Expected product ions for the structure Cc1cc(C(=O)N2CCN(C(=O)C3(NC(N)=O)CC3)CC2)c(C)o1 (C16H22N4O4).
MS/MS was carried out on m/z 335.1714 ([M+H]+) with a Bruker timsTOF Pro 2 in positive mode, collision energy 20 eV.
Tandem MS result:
87.0926: 4
99.0562: 4
123.0448: 66
127.0508: 14
206.0822: 6
209.1290: 100
249.0872: 3
274.1562: 13
275.1552: 2
292.1671: 16
318.1461: 13
335.1721: 6
